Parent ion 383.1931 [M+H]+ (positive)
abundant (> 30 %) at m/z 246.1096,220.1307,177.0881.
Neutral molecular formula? C18H22N8O2. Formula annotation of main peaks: 246.1096 C10H12N7O+, 220.1307 C9H14N7+, 177.0881 C7H9N6+. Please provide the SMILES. CCOc1ccc(NC(=O)N2CCN(c3ncnc4c3nnn4C)CC2)cc1. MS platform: Orbitrap ID-X. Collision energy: 30% (normalized).
